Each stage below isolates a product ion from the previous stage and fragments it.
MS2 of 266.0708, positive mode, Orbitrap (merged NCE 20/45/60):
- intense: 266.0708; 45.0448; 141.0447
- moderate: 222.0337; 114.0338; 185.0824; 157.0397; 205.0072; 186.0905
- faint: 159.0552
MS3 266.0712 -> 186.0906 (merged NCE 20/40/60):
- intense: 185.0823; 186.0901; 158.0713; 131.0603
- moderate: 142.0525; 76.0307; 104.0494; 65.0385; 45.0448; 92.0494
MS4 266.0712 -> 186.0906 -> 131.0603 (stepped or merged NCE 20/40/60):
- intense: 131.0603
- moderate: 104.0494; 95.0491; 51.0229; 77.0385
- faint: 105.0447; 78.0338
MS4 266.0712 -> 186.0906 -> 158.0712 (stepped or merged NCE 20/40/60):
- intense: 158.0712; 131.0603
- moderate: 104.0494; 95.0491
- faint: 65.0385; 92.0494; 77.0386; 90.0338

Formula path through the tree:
C10H12N5O2S+ -(H2NO2S)-> C10H10N4+ -(CH2N)-> C9H8N3+
{"adduct": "[M+H]+", "formula": "C10H11N5O2S", "smiles": "Nc1cc(Nc2ccc(S(N)(=O)=O)cc2)ncn1", "name": "4-[(6-AMINO-4-PYRIMIDINYL)AMINO]BENZENESULFONAMIDE"}
